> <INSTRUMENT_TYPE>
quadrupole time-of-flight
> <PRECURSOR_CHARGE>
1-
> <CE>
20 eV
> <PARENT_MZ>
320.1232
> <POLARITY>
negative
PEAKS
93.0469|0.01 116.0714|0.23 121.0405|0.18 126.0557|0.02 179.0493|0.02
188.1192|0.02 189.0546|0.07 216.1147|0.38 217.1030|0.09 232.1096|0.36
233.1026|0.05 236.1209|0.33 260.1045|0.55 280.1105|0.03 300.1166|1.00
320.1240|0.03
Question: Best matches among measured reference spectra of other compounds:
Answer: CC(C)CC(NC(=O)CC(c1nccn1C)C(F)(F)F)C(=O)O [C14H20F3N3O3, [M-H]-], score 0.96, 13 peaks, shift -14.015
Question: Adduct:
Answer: [M-H]-
Question: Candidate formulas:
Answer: C13H18F3N3O3 (+1.4 ppm), C10H19F4N3O4 (-2.2 ppm), C12H23ClF3NO3 (-4.3 ppm), C14H25FNO2PS (-7.1 ppm), C13H24ClN3O2S (+8.4 ppm); 42 CHNOPSFCl formulas within 10 ppm
Question: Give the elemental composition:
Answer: C13H18F3N3O3
Question: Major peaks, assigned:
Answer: 300.1166 C13H16F2N3O3-; 260.1045 C13H14N3O3-; 236.1209 C12H15FN3O-; 232.1096 C12H14N3O2-; 216.1147 C12H14N3O-
Question: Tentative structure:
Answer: CCCC(NC(=O)CC(c1nccn1C)C(F)(F)F)C(=O)O
